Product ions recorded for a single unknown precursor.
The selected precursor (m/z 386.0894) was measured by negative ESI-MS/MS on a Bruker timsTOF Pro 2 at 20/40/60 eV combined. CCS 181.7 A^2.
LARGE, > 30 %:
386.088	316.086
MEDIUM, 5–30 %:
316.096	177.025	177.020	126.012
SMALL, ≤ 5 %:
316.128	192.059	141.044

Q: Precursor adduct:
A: [M-H]-
Q: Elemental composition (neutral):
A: C17H17ClF3N3O2
Q: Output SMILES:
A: O=C(c1cnn(-c2cccc(Cl)c2)c1)N1CCCC(O)(C(F)(F)F)CC1
Q: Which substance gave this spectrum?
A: 1-[1-(3-chlorophenyl)-1H-pyrazole-4-carbonyl]-4-(trifluoromethyl)azepan-4-ol
